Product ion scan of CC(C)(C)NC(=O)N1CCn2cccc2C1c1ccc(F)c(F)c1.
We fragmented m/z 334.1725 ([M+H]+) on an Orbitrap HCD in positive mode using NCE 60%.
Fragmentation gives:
Intense (> 30 %) at m/z 127.035 [C7H5F2+] 94.065 [C6H8N+] 87.055 [C3H7N2O+].
Moderate (5–30 %) at m/z 218.078 [C13H10F2N+] 192.062 [C11H8F2N+] 151.035 [C9H5F2+] 141.051 96.044 [C5H6NO+] 80.049 [C5H6N+] 67.054 57.070 [C4H9+] 44.049 [C2H6N+].
Faint (≤ 5 %) at m/z 235.104 [C13H13F2N2+] 203.054 [C12H7F2N+] 201.051 [C13H7F2+] 168.062 [C9H8F2N+].
